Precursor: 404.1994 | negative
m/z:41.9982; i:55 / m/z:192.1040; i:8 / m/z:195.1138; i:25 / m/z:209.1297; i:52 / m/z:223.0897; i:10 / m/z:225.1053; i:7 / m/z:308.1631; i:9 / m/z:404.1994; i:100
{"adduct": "[M-H]-", "formula": "C21H28FN3O4", "fragments": "308.1631 C15H22N3O4-; 223.0897 C11H12FN2O2-; 209.1297 C11H17N2O2-; 195.1138 C10H15N2O2-; 41.9982 CNO-", "groups": "amide; imide; alcohol; urea; benzene ring; aryl fluoride", "smiles": "CC1CC(C)CC2(C1)NC(=O)N(CC(=O)NC(C)C(O)c1ccc(F)cc1)C2=O", "instrument": "Orbitrap ID-X", "collision_energy": "NCE 20/45/60 merged"}
